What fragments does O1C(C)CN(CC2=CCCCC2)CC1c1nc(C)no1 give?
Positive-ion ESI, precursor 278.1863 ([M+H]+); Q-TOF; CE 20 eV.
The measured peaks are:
184.109 100 <C8H14N3O2+>;
95.086 68 <C7H11+>;
278.187 52 <C15H24N3O2+>;
100.076 9 <C5H10NO+>;
182.093 4 <C8H12N3O2+>
